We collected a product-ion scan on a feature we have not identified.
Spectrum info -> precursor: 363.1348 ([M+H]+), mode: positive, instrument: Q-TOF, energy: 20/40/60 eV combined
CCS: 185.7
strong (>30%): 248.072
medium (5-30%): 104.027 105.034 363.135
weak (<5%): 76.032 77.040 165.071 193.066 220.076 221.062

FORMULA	C21H18N2O4
SMILES	O=C(O)C1CCN(C(=O)c2ccccc2-c2ncc(-c3ccccc3)o2)C1
